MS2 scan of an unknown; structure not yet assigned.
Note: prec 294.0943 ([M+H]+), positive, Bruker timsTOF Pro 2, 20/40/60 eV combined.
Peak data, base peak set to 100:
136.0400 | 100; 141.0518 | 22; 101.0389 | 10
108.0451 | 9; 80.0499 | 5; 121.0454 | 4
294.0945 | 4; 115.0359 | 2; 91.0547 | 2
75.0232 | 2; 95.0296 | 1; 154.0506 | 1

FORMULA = C15H13F2NO3
SMILES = Cc1ccc(C(=O)OCCc2cccc(F)c2F)c(=O)[nH]1
